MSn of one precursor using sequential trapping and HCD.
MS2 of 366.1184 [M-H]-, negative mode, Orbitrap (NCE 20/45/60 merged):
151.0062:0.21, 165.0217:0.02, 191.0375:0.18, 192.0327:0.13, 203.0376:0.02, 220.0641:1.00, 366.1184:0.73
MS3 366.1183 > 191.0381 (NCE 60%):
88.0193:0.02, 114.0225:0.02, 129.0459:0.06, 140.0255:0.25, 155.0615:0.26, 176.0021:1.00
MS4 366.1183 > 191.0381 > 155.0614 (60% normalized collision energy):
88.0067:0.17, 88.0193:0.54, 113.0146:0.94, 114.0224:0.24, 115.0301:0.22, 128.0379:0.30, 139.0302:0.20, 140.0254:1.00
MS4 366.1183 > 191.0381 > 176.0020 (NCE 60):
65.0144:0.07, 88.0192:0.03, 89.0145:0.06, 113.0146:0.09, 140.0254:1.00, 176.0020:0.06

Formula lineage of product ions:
C18H19ClF2N3O- -(C8H11F2NO)-> C10H8ClN2- -(ClH)-> C10H7N2-
Q: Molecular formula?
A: C18H20ClF2N3O
Q: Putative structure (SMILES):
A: O=C(C1CCC(F)(F)CC1)N1CCCC1c1nc2ccc(Cl)cc2[nH]1
